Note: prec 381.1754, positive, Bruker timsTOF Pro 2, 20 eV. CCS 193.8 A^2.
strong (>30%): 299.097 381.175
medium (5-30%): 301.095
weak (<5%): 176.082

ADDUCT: [M+H]+
NEUTRAL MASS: 380.1671
CANDIDATE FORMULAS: C21H24N4OS (+2.7 ppm), C17H30ClFN2O2S (-5.1 ppm), C14H26F5N2O2P (+7.7 ppm), C13H23F3N8S (-9.8 ppm); 89 CHNOPSFCl formulas within 10 ppm
FORMULA: C21H24N4OS
FRAGMENTS: 299.097 C15H15N4OS+, 176.082 C9H10N3O+
SMILES: COc1ccc(-c2nnc(SCc3cccnc3)n2C2CCCCC2)cc1
